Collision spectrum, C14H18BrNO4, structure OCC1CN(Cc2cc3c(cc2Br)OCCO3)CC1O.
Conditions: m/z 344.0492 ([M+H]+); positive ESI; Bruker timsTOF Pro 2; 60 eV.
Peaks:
91.055 19 C7H7+
92.062 17 C7H8+
154.950 41 C6H4Br+
182.945 19 C7H4BrO+
198.976 15 C8H8BrO+
200.955 100 C7H6BrO2+
208.961 12 C9H6BrO+
226.971 68 C9H8BrO2+
CCS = 167.4
